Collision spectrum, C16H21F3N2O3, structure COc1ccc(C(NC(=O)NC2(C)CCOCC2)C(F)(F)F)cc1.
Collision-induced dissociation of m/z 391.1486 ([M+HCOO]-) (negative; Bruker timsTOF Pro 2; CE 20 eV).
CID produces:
(164.0520,7) [C9H7FNO-]
(184.0584,9) [C9H8F2NO-]
(275.1410,5)
(325.1378,10)
(345.1438,100) [C16H20F3N2O3-]
(391.1491,3)
